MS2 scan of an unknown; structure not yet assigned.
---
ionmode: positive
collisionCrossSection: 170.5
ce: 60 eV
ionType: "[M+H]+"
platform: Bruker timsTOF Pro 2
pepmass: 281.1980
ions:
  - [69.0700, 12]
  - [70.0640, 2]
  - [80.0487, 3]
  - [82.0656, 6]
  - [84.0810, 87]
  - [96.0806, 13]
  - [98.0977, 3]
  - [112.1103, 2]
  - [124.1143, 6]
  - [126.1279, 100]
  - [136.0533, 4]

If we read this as [M+H]+, the neutral should be 281.1980 - 1.0073 = 280.1907 Da.
At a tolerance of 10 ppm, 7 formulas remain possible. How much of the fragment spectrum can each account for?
C11H25FN4O3 -1.2 ppm, 89%
C14H24N4O2 +2.8 ppm, 97%
C12H29N2O3P -3.1 ppm, 89%
Scoring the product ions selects C14H24N4O2 (mass error +2.8 ppm, RDBE 5).
Main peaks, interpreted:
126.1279 C8H16N+, loss of C6H9N3O2
96.0806 C6H10N+, loss of C8H15N3O2
84.0810 C5H10N+, loss of C9H15N3O2; tetrahydropyridinium (piperidine type)
82.0656 C5H8N+, loss of C9H17N3O2
69.0700 C5H9+, loss of C9H16N4O2
Structural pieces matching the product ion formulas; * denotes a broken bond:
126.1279 *CCN1CCC(C)CC1
96.0806 *N1CCC(C)CC1
84.0810 *C1CCN(*)CC1
82.0656 *C1CCN(*)CC1
On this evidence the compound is ethyl 5-amino-1-[2-(4-methylpiperidin-1-yl)ethyl]-1H-pyrazole-4-carboxylate (C14H24N4O2), SMILES CCOC(=O)c1cnn(CCN2CCC(C)CC2)c1N.
